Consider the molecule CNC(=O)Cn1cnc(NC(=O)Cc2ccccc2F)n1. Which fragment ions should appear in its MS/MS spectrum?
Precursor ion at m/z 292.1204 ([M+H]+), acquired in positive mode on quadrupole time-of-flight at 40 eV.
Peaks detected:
Ion m/z,Height
109.045,1.00
97.051,0.63
85.051,0.25
156.088,0.22
125.047,0.13
86.072,0.08
70.040,0.08
72.045,0.05
203.073,0.05
221.084,0.04
83.029,0.04
138.078,0.03
Collision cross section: 168.4
